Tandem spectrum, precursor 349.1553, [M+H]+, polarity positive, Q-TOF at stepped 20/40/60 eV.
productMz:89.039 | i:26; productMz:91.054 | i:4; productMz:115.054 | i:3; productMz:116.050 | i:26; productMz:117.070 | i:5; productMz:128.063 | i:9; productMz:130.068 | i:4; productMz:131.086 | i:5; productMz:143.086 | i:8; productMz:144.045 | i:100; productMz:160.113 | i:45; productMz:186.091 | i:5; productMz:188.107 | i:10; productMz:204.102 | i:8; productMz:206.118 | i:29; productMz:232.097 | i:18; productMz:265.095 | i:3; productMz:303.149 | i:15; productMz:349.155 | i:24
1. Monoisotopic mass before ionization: 348.1474
2. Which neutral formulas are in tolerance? C18H21FN2O4 (-1.5 ppm), C21H20N2O3 (+1.8 ppm), C18H24ClF3O (+3.6 ppm); 69 CHNOPSFCl formulas within 10 ppm
3. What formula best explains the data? C21H20N2O3
4. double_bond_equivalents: 13
5. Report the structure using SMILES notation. O=C(c1cc2ccccc2[nH]1)N1CCC(C(=O)O)(c2ccccc2)CC1
